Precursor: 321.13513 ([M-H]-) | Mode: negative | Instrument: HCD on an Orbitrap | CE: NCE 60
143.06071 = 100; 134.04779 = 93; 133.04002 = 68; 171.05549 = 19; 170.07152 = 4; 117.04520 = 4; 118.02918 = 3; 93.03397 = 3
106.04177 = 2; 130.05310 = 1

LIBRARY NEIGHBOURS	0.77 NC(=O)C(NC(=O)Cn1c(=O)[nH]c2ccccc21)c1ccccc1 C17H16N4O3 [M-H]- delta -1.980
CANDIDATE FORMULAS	C18H18N4O2 (-1.8 ppm), C9H20FN8O2P (-2.1 ppm), C11H23FN6S2 (+4.5 ppm), C13H21F3N4S (-4.6 ppm); 20 CHNOPSFCl formulas within 5 ppm
FORMULA	C18H18N4O2
GROUPS	amide, methoxy, benzene ring, imidazole
SMILES	COc1ccc(C=NNC(=O)CCc2nc3ccccc3[nH]2)cc1
NAME	3-(1H-benzimidazol-2-yl)-N'-(4-methoxybenzylidene)propanohydrazide
